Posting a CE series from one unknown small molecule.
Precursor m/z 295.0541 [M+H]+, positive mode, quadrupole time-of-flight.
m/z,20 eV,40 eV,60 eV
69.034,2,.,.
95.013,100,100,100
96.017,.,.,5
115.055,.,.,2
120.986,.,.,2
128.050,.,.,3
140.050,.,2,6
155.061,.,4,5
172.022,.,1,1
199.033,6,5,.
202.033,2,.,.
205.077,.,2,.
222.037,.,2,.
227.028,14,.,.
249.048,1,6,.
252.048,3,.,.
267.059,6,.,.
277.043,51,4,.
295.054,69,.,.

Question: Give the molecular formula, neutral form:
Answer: C16H10N2O2S
Question: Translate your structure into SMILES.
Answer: N#Cc1cc(-c2ccccc2)sc1NC(=O)c1ccco1
